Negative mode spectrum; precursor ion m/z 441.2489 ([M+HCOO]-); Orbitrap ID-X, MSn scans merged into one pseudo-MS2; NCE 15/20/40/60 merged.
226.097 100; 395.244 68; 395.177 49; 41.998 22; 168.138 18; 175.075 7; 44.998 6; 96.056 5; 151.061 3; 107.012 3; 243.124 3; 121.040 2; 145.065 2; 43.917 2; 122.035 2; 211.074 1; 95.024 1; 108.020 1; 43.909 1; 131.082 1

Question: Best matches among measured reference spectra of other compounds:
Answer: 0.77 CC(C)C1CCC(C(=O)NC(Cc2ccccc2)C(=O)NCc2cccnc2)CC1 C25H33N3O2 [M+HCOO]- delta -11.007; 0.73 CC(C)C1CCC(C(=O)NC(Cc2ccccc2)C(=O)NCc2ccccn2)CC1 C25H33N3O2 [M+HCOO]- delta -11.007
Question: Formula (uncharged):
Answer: C23H32N4O2
Question: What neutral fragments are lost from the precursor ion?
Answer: CH2O2 (formic acid from the adduct) to 395.244
Question: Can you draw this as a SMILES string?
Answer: CC(C)C1CCC(C(=O)NC(Cc2ccccc2)C(=O)Nc2cnn(C)c2)CC1
